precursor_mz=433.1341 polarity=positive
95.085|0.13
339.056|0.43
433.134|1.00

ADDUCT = [M+H]+
NEUTRAL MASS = 432.1274
CANDIDATE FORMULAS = C23H18ClFN6 (+0.6 ppm), C16H20N10OS2 (+1.2 ppm), C22H25ClN2O3S (-1.4 ppm), C22H22ClF5O (-2.6 ppm), C14H24Cl2F6N4 (-3.2 ppm); 122 CHNOPSFCl formulas within 5 ppm
FORMULA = C22H25ClN2O3S
FRAGMENTS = 339.056 C15H16ClN2O3S+, 95.085 C7H11+
SMILES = c1(Cl)ccccc1CN(c1ccc(C(=O)NC2CC3CCC2C3)cc1)S(C)(=O)=O
INSTRUMENT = Orbitrap ID-X
COLLISION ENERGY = NCE 20%
